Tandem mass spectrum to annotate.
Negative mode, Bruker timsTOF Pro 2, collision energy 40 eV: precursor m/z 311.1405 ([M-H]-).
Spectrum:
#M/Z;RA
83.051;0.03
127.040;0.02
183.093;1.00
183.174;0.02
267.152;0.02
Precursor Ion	C18H19N2O3-
Fragments	183.093 C12H11N2-; 83.051 C5H7O-
Formula	C18H20N2O3
Rdbe	10
Name	2,2-dimethyl-3-{[2-methyl-5-(pyridin-4-yl)phenyl]carbamoyl}propanoic acid
Smiles	c1(C)ccc(-c2ccncc2)cc1NC(=O)CC(C)(C)C(=O)O
